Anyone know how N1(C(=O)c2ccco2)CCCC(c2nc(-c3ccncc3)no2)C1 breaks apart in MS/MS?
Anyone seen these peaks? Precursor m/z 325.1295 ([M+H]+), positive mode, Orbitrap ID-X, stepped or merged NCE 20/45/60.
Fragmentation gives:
67.0539 2 C5H7+
94.0647 4 C6H8N+
95.0123 54 C5H3O2+
105.0443 8 C6H5N2+
121.0392 59 C6H5N2O+
188.0816 2 C10H10N3O+
214.0972 2 C12H12N3O+
325.1293 100 C17H17N4O3+
